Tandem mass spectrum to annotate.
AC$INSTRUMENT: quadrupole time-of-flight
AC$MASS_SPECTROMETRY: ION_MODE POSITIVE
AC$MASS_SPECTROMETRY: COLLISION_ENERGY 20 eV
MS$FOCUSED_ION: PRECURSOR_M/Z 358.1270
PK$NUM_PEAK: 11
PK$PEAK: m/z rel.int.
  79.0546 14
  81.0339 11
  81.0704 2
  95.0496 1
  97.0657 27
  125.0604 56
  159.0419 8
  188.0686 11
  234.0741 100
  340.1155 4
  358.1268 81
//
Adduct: [M+H]+
Neutral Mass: 357.1188
Precursor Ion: C17H19F3NO4+
Fragments: 340.1155 C17H17F3NO3+, 234.0741 C10H11F3NO2+, 188.0686 C9H9F3N+, 159.0419 C8H6F3+, 97.0657 C6H9O+, 81.0339 C5H5O+, 79.0546 C6H7+
Neutral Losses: H2O (water) to 340.1155
Formula: C17H18F3NO4
Rdbe: 8
Groups: carboxylic acid, amide, benzene ring, trifluoromethyl
Name: 2-(1-{7-oxabicyclo[2.2.1]heptan-2-yl}-N-{[4-(trifluoromethyl)phenyl]methyl}formamido)acetic acid
Smiles: O=C(O)CN(Cc1ccc(C(F)(F)F)cc1)C(=O)C1CC2CCC1O2
